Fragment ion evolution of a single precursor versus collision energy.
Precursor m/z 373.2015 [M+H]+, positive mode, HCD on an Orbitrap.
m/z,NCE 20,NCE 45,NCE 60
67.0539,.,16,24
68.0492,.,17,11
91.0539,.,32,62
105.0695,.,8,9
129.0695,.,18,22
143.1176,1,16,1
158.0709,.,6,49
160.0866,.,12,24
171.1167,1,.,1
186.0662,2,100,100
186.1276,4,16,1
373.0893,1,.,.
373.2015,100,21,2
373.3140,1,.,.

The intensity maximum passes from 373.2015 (C23H25N4O+) at low energy to 186.0662 (C10H8N3O+) at high energy.
{"fragments": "186.1276 C13H16N+; 186.0662 C10H8N3O+; 160.0866 C9H10N3+; 158.0709 C9H8N3+; 129.0695 C10H9+; 91.0539 C7H7+; 68.0492 C4H6N+; 67.0539 C5H7+", "formula": "C23H24N4O", "smiles": "Cc1nc(-c2ccc(C(=O)N3C4CCC3CC(c3ccccc3)C4)cc2)n[nH]1"}
